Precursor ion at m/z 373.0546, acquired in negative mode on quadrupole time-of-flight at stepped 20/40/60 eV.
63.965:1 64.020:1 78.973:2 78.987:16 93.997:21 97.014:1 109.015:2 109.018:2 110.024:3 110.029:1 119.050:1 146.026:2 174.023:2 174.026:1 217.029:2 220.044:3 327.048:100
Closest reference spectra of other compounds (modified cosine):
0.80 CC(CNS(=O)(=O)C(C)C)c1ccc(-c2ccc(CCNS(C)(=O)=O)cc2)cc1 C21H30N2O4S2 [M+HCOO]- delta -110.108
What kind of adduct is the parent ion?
[M+HCOO]-
Best-fit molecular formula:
C13H16N2O4S2
Write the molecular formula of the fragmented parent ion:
C14H17N2O6S2-
Which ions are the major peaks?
327.048 C13H15N2O4S2-, 220.044 C11H10NO2S-, 110.024 C5H4NO2-, 93.997 CH4NO2S-, 78.987 CH3O2S-
2D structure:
Cc1ccc(CNC(=O)c2ccc(CNS(C)(=O)=O)o2)s1
